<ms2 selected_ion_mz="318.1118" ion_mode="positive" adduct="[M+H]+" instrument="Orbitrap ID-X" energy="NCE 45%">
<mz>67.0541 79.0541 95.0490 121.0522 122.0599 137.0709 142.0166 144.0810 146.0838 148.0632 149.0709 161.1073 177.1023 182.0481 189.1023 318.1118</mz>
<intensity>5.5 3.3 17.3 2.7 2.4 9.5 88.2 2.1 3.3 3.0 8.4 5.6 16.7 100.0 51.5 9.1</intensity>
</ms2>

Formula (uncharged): C15H16ClN5O. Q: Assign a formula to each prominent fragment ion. 189.1023 C11H13N2O+; 182.0481 C8H9ClN3+; 177.1023 C10H13N2O+; 142.0166 C5H5ClN3+; 137.0709 C7H9N2O+. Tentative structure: O=c1ccc(C2CC2)nn1CC1CN(c2ncc(Cl)cn2)C1. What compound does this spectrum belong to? 2-{[1-(5-chloropyrimidin-2-yl)azetidin-3-yl]methyl}-6-cyclopropyl-2,3-dihydropyridazin-3-one.
